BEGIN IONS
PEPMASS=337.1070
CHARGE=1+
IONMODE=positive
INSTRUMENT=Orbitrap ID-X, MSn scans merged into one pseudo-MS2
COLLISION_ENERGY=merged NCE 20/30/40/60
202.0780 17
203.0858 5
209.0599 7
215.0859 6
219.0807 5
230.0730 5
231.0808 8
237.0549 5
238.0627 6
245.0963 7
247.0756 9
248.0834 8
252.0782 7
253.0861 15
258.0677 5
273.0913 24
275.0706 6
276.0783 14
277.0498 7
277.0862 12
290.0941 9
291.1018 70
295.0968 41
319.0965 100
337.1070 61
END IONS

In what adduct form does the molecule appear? [M+H]+. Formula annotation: C20H16O5. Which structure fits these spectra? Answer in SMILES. COc1cccc2c1C(=O)c1ccc3c(c1C2=O)C(=O)CC(C)(O)C3. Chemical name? 8-O-methyltetrangomycin.
